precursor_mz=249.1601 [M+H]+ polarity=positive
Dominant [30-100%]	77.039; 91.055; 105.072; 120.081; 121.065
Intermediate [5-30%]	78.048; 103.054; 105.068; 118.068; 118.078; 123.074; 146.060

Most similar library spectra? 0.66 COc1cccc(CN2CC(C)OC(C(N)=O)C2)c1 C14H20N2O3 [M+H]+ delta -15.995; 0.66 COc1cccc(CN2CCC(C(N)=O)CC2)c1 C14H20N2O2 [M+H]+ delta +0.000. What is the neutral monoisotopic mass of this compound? 248.1525. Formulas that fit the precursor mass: C7H20N8S (-1.4 ppm), C14H20N2O2 (+1.4 ppm), C11H21FN2O3 (-3.2 ppm), C12H25O3P (-5.3 ppm); 7 CHNOPSFCl formulas within 10 ppm. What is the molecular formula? C14H20N2O2. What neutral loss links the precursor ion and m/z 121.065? C6H12N2O. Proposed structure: N(C(=O)NCc1cccc(CO)c1)C1CC(C)C1. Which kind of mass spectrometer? Bruker timsTOF Pro 2. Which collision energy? 40 eV. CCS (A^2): 160.1.
